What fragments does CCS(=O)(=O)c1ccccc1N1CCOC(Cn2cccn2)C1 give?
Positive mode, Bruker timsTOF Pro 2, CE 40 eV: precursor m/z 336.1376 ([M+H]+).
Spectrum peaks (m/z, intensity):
mz,intensity
81.046,18
104.050,13
107.061,83
118.066,14
119.074,22
124.022,61
125.006,12
125.071,100
130.066,18
132.081,17
144.081,44
145.089,33
148.022,11
151.087,16
156.081,15
157.089,22
166.033,18
178.033,14
212.075,38
336.138,22
CCS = 169.9
